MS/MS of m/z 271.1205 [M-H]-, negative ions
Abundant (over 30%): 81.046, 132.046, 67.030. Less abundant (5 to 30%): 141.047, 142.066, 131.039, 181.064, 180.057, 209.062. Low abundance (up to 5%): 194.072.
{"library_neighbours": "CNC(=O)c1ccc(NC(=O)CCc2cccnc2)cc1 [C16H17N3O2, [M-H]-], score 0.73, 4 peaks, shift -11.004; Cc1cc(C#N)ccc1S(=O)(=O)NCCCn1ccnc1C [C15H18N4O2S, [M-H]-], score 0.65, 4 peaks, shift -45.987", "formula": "C14H16N4O2", "precursor_ion": "C14H15N4O2-", "fragments": "194.072 C12H8N3-, 180.057 C11H6N3-, 132.046 C8H6NO-, 81.046 C4H5N2-, 67.030 C3H3N2-", "groups": "amide; benzene ring; imidazole", "smiles": "O=C(NC)c1ccc(C)c(NC(=O)c2cncn2C)c1", "instrument": "Bruker timsTOF Pro 2", "collision_energy": "60 eV", "ccs": "167.4"}
